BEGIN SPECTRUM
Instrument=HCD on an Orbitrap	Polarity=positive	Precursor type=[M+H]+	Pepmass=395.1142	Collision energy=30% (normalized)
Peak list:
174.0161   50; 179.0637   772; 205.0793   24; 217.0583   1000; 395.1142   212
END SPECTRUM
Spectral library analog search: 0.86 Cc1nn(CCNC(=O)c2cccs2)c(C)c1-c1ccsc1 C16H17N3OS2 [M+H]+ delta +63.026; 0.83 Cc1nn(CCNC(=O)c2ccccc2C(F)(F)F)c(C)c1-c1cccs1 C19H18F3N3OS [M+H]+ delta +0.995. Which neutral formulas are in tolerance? C9H24Cl2N8O3S (0.0 ppm), C15H30Cl2FO2PS (+1.0 ppm), C15H24ClFN4OS2 (+1.3 ppm), C18H17F3N4OS (-1.5 ppm), C20H21ClF2N2S (-3.2 ppm); 92 CHNOPSFCl formulas within 5 ppm. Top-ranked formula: C18H17F3N4OS. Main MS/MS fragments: 217.0583 C9H8F3N2O+; 179.0637 C9H11N2S+; 174.0161 C7H3F3NO+. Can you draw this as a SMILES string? Cc1nn(CCNC(=O)c2ccc(C(F)(F)F)nc2)c(C)c1-c1ccsc1.
